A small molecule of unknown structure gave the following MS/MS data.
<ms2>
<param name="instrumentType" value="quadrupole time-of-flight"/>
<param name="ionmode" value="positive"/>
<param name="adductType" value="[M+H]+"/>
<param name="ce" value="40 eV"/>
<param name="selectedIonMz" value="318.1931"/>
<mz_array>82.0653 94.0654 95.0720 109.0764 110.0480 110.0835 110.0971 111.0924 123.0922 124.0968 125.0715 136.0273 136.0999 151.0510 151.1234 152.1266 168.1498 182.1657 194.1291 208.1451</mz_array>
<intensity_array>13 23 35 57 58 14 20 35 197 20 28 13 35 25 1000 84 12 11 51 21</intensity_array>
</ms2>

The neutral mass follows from [M+H]+ as 318.1931 - 1.0073 = 317.1858 Da.
Of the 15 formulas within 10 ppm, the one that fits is C16H23N5O2 (+2.0 ppm, RDBE 8).
Fragments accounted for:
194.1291 C10H16N3O+, loss of C6H8N2O
151.1234 C9H15N2+, loss of C7H9N3O2
123.0922 C7H11N2+, loss of C9H13N3O2
111.0924 C6H11N2+, loss of C10H13N3O2
109.0764 C6H9N2+, loss of C10H15N3O2
What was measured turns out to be COc1ncccc1NC(=O)NC(C)Cc1c(C)nn(C)c1C, i.e. C16H23N5O2.
